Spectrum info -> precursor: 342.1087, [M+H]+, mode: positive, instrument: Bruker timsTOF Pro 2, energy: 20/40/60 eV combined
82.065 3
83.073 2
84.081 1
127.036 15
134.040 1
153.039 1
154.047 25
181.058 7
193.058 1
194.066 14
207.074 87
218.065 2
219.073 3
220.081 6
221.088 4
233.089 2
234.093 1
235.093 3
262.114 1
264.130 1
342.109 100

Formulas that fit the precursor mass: C23H13F2N (-0.5 ppm), C15H17F2N3O2S (+1.4 ppm), C12H18F3N3O3S (-2.0 ppm); 80 CHNOPSFCl formulas within 10 ppm. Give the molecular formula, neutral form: C15H17F2N3O2S. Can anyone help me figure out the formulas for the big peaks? 221.088 C12H11F2N2+; 219.073 C12H9F2N2+; 207.074 C11H9F2N2+; 181.058 C9H7F2N2+; 82.065 C5H8N+. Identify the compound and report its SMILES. CS(=O)(=O)N1CCC(c2ncc(-c3ccc(F)c(F)c3)[nH]2)CC1.
